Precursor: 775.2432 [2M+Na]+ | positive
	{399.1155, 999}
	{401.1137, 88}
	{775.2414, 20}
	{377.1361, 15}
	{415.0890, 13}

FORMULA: C19H21FN2O3S
RDBE: 10
INSTRUMENT: Bruker timsTOF Pro 2
COLLISION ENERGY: 20 eV
CCS: 268.3
